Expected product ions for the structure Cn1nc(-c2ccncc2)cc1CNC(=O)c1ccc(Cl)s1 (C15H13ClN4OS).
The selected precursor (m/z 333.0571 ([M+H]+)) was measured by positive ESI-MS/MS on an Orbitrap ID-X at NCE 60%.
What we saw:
m/z (Th)	height	assignment
172.087	1.00	C10H10N3+
333.057	0.20	C15H14ClN4OS+
215.093	0.14	C11H11N4O+
173.095	0.12	C10H11N3+
160.087	0.11	C9H10N3+
187.098	0.05	C10H11N4+
173.082	0.03	C9H9N4+
117.057	0.03
144.951	0.02	C5H2ClOS+
